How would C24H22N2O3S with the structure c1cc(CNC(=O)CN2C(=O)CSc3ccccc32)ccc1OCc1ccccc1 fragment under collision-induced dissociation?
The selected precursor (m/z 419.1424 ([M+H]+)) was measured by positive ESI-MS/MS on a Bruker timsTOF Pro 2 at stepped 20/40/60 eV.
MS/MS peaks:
<5% | 206.029 [C10H8NO2S+],195.141,143.004 [C5H5NO2S+]
5-30% | 150.038 [C8H8NS+]
>30% | 197.097 [C14H13O+],91.054 [C7H7+]
CCS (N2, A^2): 198.9
